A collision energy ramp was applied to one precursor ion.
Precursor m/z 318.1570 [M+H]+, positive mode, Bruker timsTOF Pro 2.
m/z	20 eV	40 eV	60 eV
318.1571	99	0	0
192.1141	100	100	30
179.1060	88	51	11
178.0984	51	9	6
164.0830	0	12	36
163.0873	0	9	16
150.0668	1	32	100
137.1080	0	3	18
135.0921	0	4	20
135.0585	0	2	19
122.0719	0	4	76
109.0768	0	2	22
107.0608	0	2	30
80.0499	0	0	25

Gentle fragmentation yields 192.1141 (C10H14N3O+) as the main ion, while stronger fragmentation makes 150.0668 (C7H8N3O+) the main ion.
Question: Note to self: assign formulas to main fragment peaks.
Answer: 192.1141 C10H14N3O+, 178.0984 C9H12N3O+, 164.0830 C8H10N3O+, 163.0873 C9H11N2O+, 150.0668 C7H8N3O+, 137.1080 C8H13N2+, 135.0921 C8H11N2+, 122.0719 C6H8N3+
Question: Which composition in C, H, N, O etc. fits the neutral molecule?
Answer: C15H19N5O3
Question: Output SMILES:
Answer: CCn1nc2c(cc1=O)CN(CC(=O)Nc1cc(C)on1)CC2
